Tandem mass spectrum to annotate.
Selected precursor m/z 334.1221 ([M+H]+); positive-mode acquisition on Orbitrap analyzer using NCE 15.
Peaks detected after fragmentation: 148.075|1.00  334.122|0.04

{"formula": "C16H19N3O3S", "smiles": "CCOC(=O)c1sc(NC(=O)c2ccc(N(C)C)cc2)nc1C"}
